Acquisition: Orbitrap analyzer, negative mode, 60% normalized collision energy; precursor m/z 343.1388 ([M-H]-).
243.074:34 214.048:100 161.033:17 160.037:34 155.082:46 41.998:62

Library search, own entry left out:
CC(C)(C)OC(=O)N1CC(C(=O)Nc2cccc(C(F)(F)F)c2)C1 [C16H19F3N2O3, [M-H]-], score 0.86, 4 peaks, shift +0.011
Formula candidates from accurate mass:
C15H19F3N4O2 (+0.2 ppm), C20H22ClFN2 (+1.5 ppm), C10H17FN10O3 (-2.4 ppm), C12H26ClFN4O2S (+3.4 ppm); 34 CHNOPSFCl formulas within 5 ppm
Give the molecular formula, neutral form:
C15H19F3N4O2
Key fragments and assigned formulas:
161.033 C6H4F3N2-; 41.998 CNO-
Which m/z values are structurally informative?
41.998 = cyanate
Candidate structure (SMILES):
CC(C)CNC(=O)N1CCN(c2ccnc(C(F)(F)F)c2)C(=O)C1
